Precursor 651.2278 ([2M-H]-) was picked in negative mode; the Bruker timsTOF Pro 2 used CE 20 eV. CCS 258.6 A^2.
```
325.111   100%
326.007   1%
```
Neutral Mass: 326.1179
Formula: C17H15FN4O2
Fragments: 325.111 C17H14FN4O2-
